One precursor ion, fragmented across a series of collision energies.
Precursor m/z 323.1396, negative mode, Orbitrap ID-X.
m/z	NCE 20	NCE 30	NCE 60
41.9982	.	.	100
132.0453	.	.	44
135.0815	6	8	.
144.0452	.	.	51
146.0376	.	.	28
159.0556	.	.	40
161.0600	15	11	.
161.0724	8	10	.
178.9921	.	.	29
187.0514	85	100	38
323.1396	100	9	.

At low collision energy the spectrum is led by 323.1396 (C19H19N2O3-); at high energy, 41.9982 (CNO-) takes over.
What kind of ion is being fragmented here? [M-H]-
Give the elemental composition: C19H20N2O3
Deduced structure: COc1cc(CC(=O)Nc2cccc3c2CCNC3=O)ccc1C
